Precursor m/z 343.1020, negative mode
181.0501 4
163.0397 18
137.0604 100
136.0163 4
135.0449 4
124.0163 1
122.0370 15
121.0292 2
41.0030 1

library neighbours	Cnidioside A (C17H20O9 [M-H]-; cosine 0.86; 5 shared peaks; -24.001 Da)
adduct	[M-H]-
formula	C15H20O9
fragments	181.0501 C9H9O4-, 163.0397 C9H7O3-, 137.0604 C8H9O2-, 135.0449 C8H7O2-, 122.0370 C7H6O2-
neutral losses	C6H10O5 (an anhydrohexose) to 181.0501, C6H12O6 (a hexose) to 163.0397
smiles	O=C(O)CCc1cccc(O)c1OC1OC(CO)C(O)C(O)C1O
instrument	Orbitrap ID-X
collision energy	NCE 60%
